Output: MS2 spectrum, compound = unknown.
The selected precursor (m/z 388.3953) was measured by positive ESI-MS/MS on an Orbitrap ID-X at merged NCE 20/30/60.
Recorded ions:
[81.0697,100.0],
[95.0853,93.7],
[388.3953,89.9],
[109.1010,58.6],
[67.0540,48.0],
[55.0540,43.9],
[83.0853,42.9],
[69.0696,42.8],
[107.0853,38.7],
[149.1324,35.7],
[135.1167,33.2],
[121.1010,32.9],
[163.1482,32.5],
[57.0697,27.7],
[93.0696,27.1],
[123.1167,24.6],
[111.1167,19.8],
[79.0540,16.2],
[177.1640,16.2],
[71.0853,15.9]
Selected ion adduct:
[M+H]+
Formula:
C27H49N
SMILES:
C1(C(C)CCCC(C)C)CCC2C3CCC4CC(N)CCC4(C)C3CCC12C
